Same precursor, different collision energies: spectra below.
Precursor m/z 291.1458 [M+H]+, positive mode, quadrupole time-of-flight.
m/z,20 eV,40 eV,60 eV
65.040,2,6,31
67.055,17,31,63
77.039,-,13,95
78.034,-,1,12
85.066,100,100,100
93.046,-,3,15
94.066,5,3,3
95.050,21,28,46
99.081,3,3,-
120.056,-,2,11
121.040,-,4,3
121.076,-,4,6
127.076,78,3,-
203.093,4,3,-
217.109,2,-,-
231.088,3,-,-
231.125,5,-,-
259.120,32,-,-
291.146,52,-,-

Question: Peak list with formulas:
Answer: 259.120 C13H15N4O2+, 93.046 C5H5N2+, 85.066 C5H9O+, 67.055 C5H7+, 65.040 C5H5+
Question: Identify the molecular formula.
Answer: C14H18N4O3
Question: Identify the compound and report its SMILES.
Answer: CCOc1cnc(-c2noc(C3(CCOC)CC3)n2)cn1
